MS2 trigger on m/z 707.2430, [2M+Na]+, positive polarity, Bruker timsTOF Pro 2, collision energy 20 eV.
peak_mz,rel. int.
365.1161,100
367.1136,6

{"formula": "C16H18N6OS"}
